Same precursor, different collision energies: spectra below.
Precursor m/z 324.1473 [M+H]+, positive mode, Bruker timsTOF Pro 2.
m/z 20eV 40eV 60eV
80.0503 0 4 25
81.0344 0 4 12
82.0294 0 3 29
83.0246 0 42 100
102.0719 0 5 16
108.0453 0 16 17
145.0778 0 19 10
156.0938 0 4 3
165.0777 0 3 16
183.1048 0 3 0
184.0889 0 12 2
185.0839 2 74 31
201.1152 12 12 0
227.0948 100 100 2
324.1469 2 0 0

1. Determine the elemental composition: C14H18FN5O3
2. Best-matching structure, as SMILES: Cc1nnc(N2CC(F)CC2CNC(=O)NCc2ccoc2)o1
